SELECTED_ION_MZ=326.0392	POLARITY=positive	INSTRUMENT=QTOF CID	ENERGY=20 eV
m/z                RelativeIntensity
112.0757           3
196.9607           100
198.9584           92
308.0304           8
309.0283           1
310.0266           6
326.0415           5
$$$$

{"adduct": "[M+H]+", "formula": "C14H16BrNO3", "fragments": "308.0304 C14H15BrNO2+, 196.9607 C8H6BrO+, 112.0757 C6H10NO+", "neutral_losses": "H2O (water) to 308.0304", "smiles": "Cc1ccc(C(=O)N(C)C2CC(C(=O)O)C2)c(Br)c1"}
